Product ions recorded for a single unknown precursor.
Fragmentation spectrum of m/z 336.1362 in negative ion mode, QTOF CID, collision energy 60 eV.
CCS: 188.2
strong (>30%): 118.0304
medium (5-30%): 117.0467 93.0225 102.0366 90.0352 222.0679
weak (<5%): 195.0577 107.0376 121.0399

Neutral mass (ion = [M-H]-): 336.1362 + 1.0073 = 337.1435 Da.
Accurate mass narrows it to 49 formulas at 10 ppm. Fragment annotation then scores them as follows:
C19H19N3O3 +2.5 ppm, 99%
C9H17F2N9O3 +3.7 ppm, 100%
C17H16FN7 -4.9 ppm, 100%
Fragment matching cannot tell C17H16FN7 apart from C19H19N3O3; the correct formula is C19H19N3O3 (+2.5 ppm, RDBE 12).
Fragment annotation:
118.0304 C7H4NO-, loss of C12H14N2O2
117.0467 C7H5N2-, loss of C12H13NO3
102.0366 C7H4N-, loss of C12H14N2O3
93.0225 C5H3NO-, loss of C14H15N2O2
90.0352 C6H4N-, loss of C13H14N2O3
Give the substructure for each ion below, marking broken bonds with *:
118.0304 *Oc1ccc(C#N)cc1
102.0366 *c1ccc(C#N)cc1
93.0225 *Oc1cc(*)ccn1
90.0352 *Cc1ccnc(*)c1
Hence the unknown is N#Cc1ccc(OCC(=O)NCc2ccnc(OCC3CC3)c2)cc1, corresponding to C19H19N3O3.
